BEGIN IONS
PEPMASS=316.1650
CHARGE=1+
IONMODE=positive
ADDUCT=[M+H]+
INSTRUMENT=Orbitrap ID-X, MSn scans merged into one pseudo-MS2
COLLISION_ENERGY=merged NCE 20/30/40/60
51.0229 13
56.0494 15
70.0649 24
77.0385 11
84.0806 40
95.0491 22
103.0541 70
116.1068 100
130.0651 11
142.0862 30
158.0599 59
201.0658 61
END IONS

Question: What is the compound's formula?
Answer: C17H21N3O3
Question: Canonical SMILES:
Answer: COC1CCCN(C(=O)NCc2coc(-c3ccccc3)n2)C1
